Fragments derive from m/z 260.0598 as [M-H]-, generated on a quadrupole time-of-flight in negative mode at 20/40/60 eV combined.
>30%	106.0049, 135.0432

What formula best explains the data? C13H12ClN3O. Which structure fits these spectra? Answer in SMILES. Clc1ccccc1CNc1oc(CC)nc1C#N. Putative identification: 5-{[(2-chlorophenyl)methyl]amino}-2-ethyl-1,3-oxazole-4-carbonitrile.
